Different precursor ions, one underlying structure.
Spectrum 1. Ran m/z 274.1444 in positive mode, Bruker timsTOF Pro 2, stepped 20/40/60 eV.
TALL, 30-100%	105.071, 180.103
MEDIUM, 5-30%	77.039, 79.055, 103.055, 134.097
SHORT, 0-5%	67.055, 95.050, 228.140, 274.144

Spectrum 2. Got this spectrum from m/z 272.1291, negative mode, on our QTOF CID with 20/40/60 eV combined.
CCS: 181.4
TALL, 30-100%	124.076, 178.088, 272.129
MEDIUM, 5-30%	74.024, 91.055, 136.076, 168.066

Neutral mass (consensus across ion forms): 273.1371 from 274.1444 as [M+H]+, 273.1364 from 272.1291 as [M-H]-
{"formula": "C16H19NO3", "fragments": "from the [M+H]+ precursor, 180.103 C10H14NO2+, 134.097 C9H12N+, 105.071 C8H9+, 103.055 C8H7+, 77.039 C6H5+", "smiles": "O=C(O)CN(CCc1ccccc1)C(=O)C1CC=CC1"}
